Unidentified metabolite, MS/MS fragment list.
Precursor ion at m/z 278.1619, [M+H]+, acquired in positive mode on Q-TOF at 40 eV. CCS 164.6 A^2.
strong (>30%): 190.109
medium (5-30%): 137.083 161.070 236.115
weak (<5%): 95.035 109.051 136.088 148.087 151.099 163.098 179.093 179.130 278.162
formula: C13H19N5O2
groups: carboxylic acid; aniline nitrogen; pyrimidine
name: 2-[propyl({5-propyl-[1,2,4]triazolo[1,5-a]pyrimidin-7-yl})amino]acetic acid
smiles: c1c(CCC)nc2ncnn2c1N(CCC)CC(=O)O
